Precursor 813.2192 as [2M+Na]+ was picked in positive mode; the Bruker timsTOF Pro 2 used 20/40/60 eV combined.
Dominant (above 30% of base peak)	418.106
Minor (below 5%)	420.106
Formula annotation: C17H21N3O6S. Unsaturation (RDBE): 9.
